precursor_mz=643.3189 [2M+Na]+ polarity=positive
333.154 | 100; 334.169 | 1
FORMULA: C14H22N4O4
PRECURSOR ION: C28H44N8NaO8+
INSTRUMENT: Bruker timsTOF Pro 2
COLLISION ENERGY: 20 eV
CCS: 258.8
